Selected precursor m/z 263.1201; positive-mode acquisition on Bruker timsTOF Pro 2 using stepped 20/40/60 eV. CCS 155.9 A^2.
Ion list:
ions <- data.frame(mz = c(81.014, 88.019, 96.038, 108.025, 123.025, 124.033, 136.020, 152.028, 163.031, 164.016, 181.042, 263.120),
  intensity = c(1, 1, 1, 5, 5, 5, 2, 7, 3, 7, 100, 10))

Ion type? [M+H]+. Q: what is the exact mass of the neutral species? 262.1118. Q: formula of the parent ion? C14H16FN2O2+. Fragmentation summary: 181.042 C8H6FN2O2+, 164.016 C8H3FNO2+. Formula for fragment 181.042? C8H6FN2O2+. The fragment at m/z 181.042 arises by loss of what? C6H10. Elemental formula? C14H15FN2O2. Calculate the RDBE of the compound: 8. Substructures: phenol, benzene ring, aryl fluoride. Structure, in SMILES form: c1cc(O)c2cnn(C3CCCCC3)c(=O)c2c1F.
